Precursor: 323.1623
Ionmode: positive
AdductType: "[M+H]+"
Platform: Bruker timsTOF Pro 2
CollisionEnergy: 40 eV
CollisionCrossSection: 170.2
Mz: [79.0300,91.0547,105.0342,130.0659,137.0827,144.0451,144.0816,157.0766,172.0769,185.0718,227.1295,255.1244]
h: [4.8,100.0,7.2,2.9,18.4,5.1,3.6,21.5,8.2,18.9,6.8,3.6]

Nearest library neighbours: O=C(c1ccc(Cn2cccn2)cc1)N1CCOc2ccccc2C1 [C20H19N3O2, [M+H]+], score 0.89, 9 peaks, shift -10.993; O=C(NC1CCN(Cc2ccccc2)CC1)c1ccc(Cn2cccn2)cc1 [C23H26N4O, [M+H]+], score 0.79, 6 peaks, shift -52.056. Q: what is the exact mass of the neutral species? 322.1542. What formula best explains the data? C17H18N6O. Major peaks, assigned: 185.0718 C11H9N2O+; 172.0769 C11H10NO+; 157.0766 C10H9N2+; 137.0827 C6H9N4+; 91.0547 C7H7+. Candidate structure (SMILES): Cc1nnc2n1CCN(C(=O)c1ccc(Cn3cccn3)cc1)C2.
